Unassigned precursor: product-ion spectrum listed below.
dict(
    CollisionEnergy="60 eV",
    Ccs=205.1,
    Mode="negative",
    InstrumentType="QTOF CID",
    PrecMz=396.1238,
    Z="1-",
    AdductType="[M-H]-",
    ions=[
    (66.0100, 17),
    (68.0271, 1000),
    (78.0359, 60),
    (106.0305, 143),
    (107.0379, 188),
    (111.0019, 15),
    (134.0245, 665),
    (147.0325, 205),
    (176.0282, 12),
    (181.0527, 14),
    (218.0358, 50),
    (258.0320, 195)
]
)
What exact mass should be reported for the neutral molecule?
397.1306
Deduce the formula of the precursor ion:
C20H19ClN5O2-
Product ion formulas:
258.0320 C14H9ClNO2-; 134.0245 C7H4NO2-; 106.0305 C6H4NO-; 78.0359 C5H4N-; 68.0271 C2H2N3-
Any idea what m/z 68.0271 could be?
C2H2N3-
Product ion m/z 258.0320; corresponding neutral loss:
C6H10N4
Q: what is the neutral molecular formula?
C20H20ClN5O2
What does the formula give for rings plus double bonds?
13
Functional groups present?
amide, tertiary amine, benzene ring, pyrrolidine, aryl chloride
Top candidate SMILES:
O=C(CN1CCC(n2cncn2)C1)Nc1ccc(Oc2cccc(Cl)c2)cc1
Compound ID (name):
N-[4-(3-chlorophenoxy)phenyl]-2-[3-(1H-1,2,4-triazol-1-yl)pyrrolidin-1-yl]acetamide
